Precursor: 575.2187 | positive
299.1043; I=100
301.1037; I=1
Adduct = [2M+Na]+
Formula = C11H20N2O4S
Instrument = Bruker timsTOF Pro 2
Collision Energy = 20 eV
Ccs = 223.0
